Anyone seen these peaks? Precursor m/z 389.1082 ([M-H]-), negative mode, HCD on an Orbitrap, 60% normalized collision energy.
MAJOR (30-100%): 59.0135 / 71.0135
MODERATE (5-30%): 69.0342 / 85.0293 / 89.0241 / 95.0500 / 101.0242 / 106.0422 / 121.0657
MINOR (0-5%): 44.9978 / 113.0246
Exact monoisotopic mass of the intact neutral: 390.1162
Main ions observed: 121.0657 C8H9O-, 106.0422 C7H6O-, 101.0242 C4H5O3-, 95.0500 C6H7O-, 89.0241 C3H5O3-, 71.0135 C3H3O2-, 69.0342 C4H5O-, 59.0135 C2H3O2-
Which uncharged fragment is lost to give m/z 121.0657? C8H12O10
Molecular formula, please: C16H22O11
Ring/double-bond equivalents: 6
Connectivity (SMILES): CC1OC(=O)CC2C(C(=O)O)=COC(OC3OC(CO)C(O)C(O)C3O)C12
